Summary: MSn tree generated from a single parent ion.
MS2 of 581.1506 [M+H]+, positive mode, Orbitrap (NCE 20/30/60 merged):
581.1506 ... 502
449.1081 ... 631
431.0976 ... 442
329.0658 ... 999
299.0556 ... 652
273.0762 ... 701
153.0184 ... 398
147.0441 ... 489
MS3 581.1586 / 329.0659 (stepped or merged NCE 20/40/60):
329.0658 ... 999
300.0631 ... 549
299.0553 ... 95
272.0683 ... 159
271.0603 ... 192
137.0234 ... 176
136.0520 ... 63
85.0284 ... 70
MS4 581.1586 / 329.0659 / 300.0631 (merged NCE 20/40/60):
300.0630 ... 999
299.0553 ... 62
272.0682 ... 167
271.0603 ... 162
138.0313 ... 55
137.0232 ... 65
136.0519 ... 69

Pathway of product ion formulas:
C26H29O15+, minus C9H16O8 gives C17H13O7+, minus CHO gives C16H12O6+
{"formula": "C26H28O15", "class": "Phenylpropanoids and polyketides > Flavonoids > Flavonoid glycosides", "smiles": "O=c1cc(-c2ccc(O)c(O)c2)oc2c(C3OC(CO)C(O)C(O)C3OC3OCC(O)C(O)C3O)c(O)cc(O)c12", "name": "2''-O-beta-D-Xylopyranosylorientin"}
